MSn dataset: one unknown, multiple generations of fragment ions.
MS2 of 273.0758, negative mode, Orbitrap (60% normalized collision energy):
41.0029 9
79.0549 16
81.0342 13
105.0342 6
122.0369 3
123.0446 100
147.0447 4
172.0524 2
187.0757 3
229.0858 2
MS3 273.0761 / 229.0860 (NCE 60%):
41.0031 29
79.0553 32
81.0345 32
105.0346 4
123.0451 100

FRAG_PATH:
C15H13O5-, minus CO2 gives C14H13O3-
ADDUCT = [M-H]-
FORMULA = C15H14O5
SMILES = Cc1cc(O)cc(Oc2cc(C)c(C(=O)O)c(O)c2)c1
NAME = 10-deoxygerfelin
